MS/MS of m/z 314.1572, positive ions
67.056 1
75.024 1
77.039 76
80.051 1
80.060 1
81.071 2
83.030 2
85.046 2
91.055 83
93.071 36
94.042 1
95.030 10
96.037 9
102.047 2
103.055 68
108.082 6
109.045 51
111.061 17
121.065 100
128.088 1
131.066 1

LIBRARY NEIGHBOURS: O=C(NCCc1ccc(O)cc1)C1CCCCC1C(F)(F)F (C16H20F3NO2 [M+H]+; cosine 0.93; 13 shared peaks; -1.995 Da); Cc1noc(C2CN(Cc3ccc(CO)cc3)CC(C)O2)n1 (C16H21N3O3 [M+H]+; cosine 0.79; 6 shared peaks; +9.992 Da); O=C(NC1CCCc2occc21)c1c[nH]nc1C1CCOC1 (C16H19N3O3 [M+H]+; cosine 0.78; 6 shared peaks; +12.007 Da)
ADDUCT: [M+H]+
FORMULA: C16H21F2NO3
GROUPS: amide; phenol; alcohol; benzene ring
SMILES: C1(F)(F)CCC(O)(CNC(=O)C(C)c2cccc(O)c2)CC1
INSTRUMENT: Bruker timsTOF Pro 2
COLLISION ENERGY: 60 eV
CCS: 174.1
